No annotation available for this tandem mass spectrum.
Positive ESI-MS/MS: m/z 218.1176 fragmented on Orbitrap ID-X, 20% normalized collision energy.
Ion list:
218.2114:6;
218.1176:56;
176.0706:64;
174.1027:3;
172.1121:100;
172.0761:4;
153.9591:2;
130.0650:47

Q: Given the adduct [M+H]+, what is the neutral mass? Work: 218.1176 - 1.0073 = 217.1103 Da.
5 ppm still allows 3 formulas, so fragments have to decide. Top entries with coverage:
C13H15NO2 +0.2 ppm, 98%
C6H15N7S -3.0 ppm, 0%
C8H16ClN5 +4.1 ppm, 2%
Evidence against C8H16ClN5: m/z 172.1121 is matched only by C12H14N+ from C13H15NO2.
Record: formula C13H15NO2; mass accuracy +0.2 ppm; RDBE 7; chosen by fragment support.
Given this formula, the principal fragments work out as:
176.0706 C10H10NO2+, loss of propene (C3H6)
172.1121 C12H14N+, loss of formic acid (or H2O + CO) (CH2O2)
172.0761 C11H10NO+, loss of C2H6O
130.0650 C9H8N+, loss of C4H8O2; indolylmethyl (quinolinium)
Substructures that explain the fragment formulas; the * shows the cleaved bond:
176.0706 *n1cc(CC(=O)O)c2ccccc21
172.1121 *Cc1cn(C(C)C)c2ccccc12
130.0650 *Cc1cn(*)c2ccccc12
Class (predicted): Indoles and derivatives
Final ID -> CC(C)n1cc(CC(=O)O)c2ccccc21 | C13H15NO2
